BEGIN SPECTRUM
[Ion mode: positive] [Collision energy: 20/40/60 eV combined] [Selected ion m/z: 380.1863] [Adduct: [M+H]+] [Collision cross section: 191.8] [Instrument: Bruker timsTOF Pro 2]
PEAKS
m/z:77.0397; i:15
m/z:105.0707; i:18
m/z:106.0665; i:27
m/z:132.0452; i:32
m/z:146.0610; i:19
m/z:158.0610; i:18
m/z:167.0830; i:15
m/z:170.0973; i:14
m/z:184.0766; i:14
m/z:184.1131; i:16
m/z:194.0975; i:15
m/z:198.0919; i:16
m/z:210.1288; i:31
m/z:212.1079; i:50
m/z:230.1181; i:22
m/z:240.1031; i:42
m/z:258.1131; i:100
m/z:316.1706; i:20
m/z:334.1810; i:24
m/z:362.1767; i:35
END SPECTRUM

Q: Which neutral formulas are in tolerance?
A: C23H25NO4 (+1.8 ppm), C13H23F2N7O4 (+2.8 ppm), C11H22F5N7O2 (+9.3 ppm); 66 CHNOPSFCl formulas within 10 ppm
Q: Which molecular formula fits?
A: C23H25NO4
Q: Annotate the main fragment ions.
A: 258.1131 C15H16NO3+; 240.1031 C15H14NO2+; 212.1079 C14H14NO+
Q: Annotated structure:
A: c1ccc(COCCc2ccccc2)cc1NC(=O)C1CC2(C1)CC2C(=O)O
